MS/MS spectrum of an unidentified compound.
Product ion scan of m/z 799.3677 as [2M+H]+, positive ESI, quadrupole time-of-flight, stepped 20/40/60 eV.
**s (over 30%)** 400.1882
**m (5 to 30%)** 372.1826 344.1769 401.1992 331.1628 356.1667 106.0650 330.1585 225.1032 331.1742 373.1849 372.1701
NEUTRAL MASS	399.1808
PRECURSOR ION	C44H43N14O2+
FRAGMENTS	400.1882 C22H22N7O+, 330.1585 C21H20N3O+, 225.1032 C14H13N2O+, 106.0650 C7H8N+
FORMULA	C22H21N7O
RDBE	16
GROUPS	amide; benzene ring; imidazole
SMILES	O=C(Nc1ccc(Cc2nnn[nH]2)cc1)C1CCn2c(cnc2-c2ccccc2)C1
